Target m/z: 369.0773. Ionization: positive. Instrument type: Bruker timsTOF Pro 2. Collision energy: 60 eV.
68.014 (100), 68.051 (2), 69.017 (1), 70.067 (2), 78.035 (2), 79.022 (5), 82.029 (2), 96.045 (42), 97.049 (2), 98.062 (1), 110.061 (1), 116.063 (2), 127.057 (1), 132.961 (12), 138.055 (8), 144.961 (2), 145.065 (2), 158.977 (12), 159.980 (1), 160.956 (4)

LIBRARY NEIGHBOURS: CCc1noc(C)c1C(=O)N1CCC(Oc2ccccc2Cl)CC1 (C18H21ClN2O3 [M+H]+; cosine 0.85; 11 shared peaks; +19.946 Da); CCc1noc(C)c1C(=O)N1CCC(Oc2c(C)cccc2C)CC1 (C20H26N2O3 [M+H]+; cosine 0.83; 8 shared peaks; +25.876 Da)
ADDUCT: [M+H]+
NEUTRAL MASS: 368.0694
CANDIDATE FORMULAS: C17H18Cl2N2O3 (+1.6 ppm), C12H17F5O5S (-4.5 ppm), C9H6F6N10 (+5.2 ppm), C11H18ClF4N2O3P (+5.6 ppm), C9H15ClFN8O3P (+6.2 ppm); 167 CHNOPSFCl formulas within 10 ppm
FORMULA: C17H18Cl2N2O3
FRAGMENTS: 158.977 C7H5Cl2+; 138.055 C7H8NO2+; 132.961 C5H3Cl2+; 96.045 C5H6NO+; 68.014 C3H2NO+
DIAGNOSTIC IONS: 70.067 = pyrrolinium (proline/pyrrolidine immonium)
NAME: 4-[3-(3,4-dichlorophenoxy)pyrrolidine-1-carbonyl]-3-ethyl-5-methyl-1,2-oxazole
SMILES: CCc1noc(C)c1C(=O)N1CCC(Oc2ccc(Cl)c(Cl)c2)C1
